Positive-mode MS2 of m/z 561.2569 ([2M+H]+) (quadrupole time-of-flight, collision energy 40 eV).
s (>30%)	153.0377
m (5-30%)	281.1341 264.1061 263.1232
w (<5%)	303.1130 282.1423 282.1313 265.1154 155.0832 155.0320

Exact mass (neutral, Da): 280.1245
Molecular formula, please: C14H20N2O2S
Major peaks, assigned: 264.1061 C14H18NO2S+, 153.0377 C8H9OS+
Moieties: amide, lactam, thiophene
Any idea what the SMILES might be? C(C)c1sc(C(=O)NC2CCNC(=O)CC2)cc1C
